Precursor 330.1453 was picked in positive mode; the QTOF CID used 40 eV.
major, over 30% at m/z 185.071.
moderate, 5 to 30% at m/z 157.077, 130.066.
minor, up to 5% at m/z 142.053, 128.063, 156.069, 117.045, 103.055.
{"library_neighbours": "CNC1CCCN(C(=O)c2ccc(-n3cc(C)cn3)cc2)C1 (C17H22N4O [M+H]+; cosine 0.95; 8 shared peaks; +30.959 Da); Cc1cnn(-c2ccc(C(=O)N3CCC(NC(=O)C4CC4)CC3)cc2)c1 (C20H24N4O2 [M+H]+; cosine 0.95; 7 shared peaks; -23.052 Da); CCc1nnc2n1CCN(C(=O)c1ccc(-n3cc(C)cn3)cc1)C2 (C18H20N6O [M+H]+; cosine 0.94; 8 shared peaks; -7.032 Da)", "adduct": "[M+H]+", "candidate_formulas": "C17H19N3O4 (+1.4 ppm), C10H16F5N7 (-2.2 ppm), C14H23N3O4S (-8.8 ppm); 45 CHNOPSFCl formulas within 10 ppm", "formula": "C17H19N3O4", "smiles": "Cc1cnn(-c2ccc(C(=O)N3CCOCC3CC(=O)O)cc2)c1"}
